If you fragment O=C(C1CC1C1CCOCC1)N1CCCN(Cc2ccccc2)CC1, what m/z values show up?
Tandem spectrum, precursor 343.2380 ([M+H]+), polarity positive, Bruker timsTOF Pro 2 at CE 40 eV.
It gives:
<pre>
91.0549 <1.00> [C7H7+]
191.1554 <0.39> [C12H19N2+]
210.1499 <0.26> [C12H20NO2+]
112.0766 <0.17> [C6H10NO+]
97.0654 <0.13> [C6H9O+]
109.0654 <0.12> [C7H9O+]
79.0551 <0.11> [C6H7+]
107.0860 <0.07> [C8H11+]
</pre>
Ion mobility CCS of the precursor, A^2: 182.1
